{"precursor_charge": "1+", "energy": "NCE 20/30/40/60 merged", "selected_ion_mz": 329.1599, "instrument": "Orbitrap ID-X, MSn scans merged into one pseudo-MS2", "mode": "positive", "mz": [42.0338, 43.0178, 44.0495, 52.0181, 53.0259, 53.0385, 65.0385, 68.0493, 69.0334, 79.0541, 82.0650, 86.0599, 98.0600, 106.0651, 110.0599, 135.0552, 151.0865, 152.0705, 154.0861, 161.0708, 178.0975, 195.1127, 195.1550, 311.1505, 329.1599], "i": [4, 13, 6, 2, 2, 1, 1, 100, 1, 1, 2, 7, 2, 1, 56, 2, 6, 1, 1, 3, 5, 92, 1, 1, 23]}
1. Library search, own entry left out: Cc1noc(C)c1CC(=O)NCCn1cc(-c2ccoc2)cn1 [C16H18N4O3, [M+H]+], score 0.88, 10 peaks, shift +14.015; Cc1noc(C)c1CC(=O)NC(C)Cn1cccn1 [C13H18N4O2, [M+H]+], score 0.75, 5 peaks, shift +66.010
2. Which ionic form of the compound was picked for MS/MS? [M+H]+
3. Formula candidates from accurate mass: C10H17FN10O2 (+1.9 ppm), C17H20N4O3 (-2.8 ppm), C10H20N10OS (-4.9 ppm); 23 CHNOPSFCl formulas within 5 ppm
4. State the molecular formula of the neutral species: C17H20N4O3
5. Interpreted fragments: 195.1127 C10H15N2O2+, 110.0599 C6H8NO+, 86.0599 C4H8NO+, 68.0493 C4H6N+, 43.0178 C2H3O+
6. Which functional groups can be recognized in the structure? amide, furan, pyrazole
7. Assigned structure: Cc1noc(C)c1CCC(=O)NCCn1cc(-c2ccco2)cn1
